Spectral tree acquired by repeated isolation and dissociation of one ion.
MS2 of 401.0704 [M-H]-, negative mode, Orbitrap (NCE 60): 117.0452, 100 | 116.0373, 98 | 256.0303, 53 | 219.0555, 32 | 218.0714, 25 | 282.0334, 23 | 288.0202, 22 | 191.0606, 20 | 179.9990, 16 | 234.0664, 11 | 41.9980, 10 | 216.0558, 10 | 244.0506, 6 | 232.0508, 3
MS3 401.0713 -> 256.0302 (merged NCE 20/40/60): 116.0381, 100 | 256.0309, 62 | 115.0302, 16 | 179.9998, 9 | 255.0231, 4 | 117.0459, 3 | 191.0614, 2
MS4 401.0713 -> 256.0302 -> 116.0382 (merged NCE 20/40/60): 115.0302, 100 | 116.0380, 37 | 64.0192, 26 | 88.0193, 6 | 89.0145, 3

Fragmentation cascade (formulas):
C21H13N4O3S- -(C8H5N2O)-> C13H8N2O2S- -(C6H4O2S)-> C7H4N2-
Elemental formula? C21H14N4O3S
Annotation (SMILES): N#Cc1ccc(NS(=O)(=O)c2cccc(-c3nc(-c4ccccc4)no3)c2)cc1
What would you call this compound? N-(4-CYANOPHENYL)-3-(3-PHENYL-1,2,4-OXADIAZOL-5-YL)BENZENE-1-SULFONAMIDE
